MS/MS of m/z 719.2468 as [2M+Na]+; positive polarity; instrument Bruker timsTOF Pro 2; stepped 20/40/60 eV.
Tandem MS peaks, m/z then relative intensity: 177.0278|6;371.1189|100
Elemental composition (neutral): C18H18F2N2O3
